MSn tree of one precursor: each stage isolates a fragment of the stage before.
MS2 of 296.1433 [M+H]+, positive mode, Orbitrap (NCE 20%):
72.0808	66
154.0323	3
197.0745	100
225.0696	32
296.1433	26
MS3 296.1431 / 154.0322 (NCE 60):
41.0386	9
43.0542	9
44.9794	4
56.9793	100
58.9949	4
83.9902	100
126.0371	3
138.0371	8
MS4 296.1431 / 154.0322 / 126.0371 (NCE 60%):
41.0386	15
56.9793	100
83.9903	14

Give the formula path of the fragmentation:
C14H22N3O2S+, minus C7H14N2O gives C7H8NOS+, minus CO gives C6H8NS+
Elemental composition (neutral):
C14H21N3O2S
Top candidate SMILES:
CC(NC(=O)c1cnc(C(C)C)s1)C(=O)N1CCCC1
